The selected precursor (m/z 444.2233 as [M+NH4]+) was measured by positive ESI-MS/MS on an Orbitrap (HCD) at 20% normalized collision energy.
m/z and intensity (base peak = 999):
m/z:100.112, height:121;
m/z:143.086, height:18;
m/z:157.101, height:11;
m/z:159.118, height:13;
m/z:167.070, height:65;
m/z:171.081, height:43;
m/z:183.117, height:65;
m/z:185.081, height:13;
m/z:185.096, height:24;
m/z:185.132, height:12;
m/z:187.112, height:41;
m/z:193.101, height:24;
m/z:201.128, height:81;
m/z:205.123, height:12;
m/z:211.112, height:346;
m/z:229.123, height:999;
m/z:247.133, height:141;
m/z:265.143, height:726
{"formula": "C21H30O9", "smiles": "C=C1C(=O)OC2C1CCC(C)(O)C1CC(OC3OC(CO)C(O)C(O)C3O)C(=C)C21", "reported_from": "Ixeris repens, Taraxacum platycarpum, Taraxacum officinale, Taraxacum laevigatum and 4 more"}
